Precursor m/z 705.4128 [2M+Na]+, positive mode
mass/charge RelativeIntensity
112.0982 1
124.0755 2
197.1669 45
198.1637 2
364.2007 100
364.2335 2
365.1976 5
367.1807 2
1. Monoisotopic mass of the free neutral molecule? 341.2103
2. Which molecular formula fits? C20H27N3O2
3. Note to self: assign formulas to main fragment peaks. 364.2007 C20H27N3NaO2+
4. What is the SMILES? CCN(CC)C(=O)C1CCN(Cc2cc(-c3ccccc3)on2)CC1
5. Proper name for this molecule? N,N-diethyl-1-[(5-phenyl-1,2-oxazol-3-yl)methyl]piperidine-4-carboxamide
6. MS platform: Bruker timsTOF Pro 2
7. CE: stepped 20/40/60 eV
8. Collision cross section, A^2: 267.1
